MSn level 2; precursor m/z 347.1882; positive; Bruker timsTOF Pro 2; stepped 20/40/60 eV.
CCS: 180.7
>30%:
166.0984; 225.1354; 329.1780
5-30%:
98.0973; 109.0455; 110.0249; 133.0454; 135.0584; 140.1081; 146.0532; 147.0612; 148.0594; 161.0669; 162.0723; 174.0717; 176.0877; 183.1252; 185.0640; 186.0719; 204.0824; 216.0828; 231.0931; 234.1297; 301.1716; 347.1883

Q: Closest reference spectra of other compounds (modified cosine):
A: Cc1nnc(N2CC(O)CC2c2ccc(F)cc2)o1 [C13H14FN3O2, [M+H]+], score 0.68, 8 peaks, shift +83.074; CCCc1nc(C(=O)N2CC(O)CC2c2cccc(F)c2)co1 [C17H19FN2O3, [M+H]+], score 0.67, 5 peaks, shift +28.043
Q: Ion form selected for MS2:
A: [M+H]+
Q: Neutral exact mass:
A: 346.1805
Q: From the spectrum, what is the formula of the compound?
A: C18H23FN4O2
Q: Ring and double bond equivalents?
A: 9
Q: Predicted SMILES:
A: CC(C)CCn1cc(C(=O)N2CC(O)CC2c2cccc(F)c2)nn1
